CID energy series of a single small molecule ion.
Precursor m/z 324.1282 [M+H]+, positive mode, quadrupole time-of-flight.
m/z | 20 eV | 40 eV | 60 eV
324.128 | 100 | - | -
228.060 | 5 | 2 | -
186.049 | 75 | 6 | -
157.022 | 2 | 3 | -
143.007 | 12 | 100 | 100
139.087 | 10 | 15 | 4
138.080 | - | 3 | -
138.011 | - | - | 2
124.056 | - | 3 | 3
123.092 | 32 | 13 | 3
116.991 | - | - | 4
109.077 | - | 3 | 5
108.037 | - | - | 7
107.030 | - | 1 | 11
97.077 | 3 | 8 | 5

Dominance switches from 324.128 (C16H20ClFN3O+) to 143.007 (C7H5ClF+) across the collision energy range.
Question: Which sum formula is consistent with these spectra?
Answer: C16H19ClFN3O
Question: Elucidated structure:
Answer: Cc1n[nH]c(C)c1C1COCCN1Cc1cc(F)ccc1Cl
